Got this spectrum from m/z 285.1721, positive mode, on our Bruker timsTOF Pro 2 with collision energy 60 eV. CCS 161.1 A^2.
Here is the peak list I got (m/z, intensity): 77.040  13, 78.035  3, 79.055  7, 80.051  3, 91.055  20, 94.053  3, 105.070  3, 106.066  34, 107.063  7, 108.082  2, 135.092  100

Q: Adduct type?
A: [M+H]+
Q: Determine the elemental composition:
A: C16H20N4O
Q: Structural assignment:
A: O=C(CCc1ccncc1)NCc1cc2n(n1)CCCC2
Q: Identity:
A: N-({4H,5H,6H,7H-pyrazolo[1,5-a]pyridin-2-yl}methyl)-3-(pyridin-4-yl)propanamide
